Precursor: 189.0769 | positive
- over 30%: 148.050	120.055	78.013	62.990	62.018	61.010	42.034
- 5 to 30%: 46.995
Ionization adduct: [M+H-H2O]+
From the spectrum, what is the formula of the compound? C9H10N4O2
Output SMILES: n1(C)cc(C(=O)O)c(-c2cnn(C)c2)n1
MS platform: Orbitrap ID-X
Collision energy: 45% (normalized)
